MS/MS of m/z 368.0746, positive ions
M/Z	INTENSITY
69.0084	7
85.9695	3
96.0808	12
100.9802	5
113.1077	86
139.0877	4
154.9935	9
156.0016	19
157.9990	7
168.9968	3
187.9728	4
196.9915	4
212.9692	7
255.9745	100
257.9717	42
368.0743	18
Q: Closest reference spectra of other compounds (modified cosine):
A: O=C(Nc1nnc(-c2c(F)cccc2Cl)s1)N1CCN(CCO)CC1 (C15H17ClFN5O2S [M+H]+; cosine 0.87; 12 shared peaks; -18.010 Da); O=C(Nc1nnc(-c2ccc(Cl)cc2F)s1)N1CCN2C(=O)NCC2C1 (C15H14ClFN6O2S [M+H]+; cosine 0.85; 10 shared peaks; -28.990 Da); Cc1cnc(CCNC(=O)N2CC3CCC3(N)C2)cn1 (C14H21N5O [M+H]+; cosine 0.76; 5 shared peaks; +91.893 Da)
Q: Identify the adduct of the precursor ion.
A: [M+H]+
Q: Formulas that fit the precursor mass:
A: C15H15ClFN5OS (+0.9 ppm), C17H18ClNO4S (+7.7 ppm), C18H11F2N5S (-8.2 ppm); 132 CHNOPSFCl formulas within 10 ppm
Q: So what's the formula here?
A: C15H15ClFN5OS
Q: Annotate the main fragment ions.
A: 255.9745 C9H4ClFN3OS+, 113.1077 C6H13N2+, 96.0808 C6H10N+
Q: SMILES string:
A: O=C(Nc1nnc(-c2c(F)cccc2Cl)s1)N1CC2CCC1CN2
Q: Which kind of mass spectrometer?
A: Bruker timsTOF Pro 2
Q: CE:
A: stepped 20/40/60 eV
Q: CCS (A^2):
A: 184.3
